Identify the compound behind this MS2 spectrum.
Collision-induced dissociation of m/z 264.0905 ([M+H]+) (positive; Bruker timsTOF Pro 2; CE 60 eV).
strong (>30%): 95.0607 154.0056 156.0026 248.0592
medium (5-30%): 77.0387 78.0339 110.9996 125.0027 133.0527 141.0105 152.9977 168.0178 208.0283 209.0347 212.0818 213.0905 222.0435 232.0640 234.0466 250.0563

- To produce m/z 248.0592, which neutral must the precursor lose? CH4
- What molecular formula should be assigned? C13H14ClN3O
- What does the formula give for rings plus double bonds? 8
- What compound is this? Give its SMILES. c1(Cl)ccc(-c2nnc3n2CCCC3)c(OC)c1
